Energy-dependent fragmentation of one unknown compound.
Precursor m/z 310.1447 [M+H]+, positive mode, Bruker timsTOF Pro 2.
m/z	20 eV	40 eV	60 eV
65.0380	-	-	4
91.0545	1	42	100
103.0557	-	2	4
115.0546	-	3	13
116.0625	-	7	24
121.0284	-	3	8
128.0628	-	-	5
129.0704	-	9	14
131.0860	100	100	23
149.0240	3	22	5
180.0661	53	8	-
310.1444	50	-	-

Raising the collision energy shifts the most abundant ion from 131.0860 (C10H11+) to 91.0545 (C7H7+).
- Which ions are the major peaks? 180.0661 C9H10NO3+, 149.0240 C8H5O3+, 131.0860 C10H11+, 129.0704 C10H9+, 116.0625 C9H8+, 115.0546 C9H7+, 91.0545 C7H7+
- Top-ranked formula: C19H19NO3
- Please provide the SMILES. C1(N(C)C(=O)c2ccc(C(=O)O)cc2)CCc2ccccc2C1
